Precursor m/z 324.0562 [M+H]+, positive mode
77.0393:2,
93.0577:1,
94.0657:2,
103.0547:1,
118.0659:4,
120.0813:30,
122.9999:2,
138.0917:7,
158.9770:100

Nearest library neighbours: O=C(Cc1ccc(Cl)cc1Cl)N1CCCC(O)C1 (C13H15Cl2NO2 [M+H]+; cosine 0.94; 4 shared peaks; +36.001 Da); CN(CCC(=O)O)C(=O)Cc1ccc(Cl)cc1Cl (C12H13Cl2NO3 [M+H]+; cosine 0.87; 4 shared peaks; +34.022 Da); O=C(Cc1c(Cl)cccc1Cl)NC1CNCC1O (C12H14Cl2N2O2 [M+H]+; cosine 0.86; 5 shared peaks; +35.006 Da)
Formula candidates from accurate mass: C7H13F3N3O6P (-1.5 ppm), C16H15Cl2NO2 (+2.9 ppm), C9H11F2N5O4S (-3.3 ppm), C9H17ClF2NO5P (-3.6 ppm); 85 CHNOPSFCl formulas within 10 ppm
Which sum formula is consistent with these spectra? C16H15Cl2NO2
Which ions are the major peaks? 158.9770 C7H5Cl2+; 138.0917 C8H12NO+; 120.0813 C8H10N+
2D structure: N(CCO)(C(=O)Cc1c(Cl)cccc1Cl)c1ccccc1
Instrument: Bruker timsTOF Pro 2
Which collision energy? 40 eV
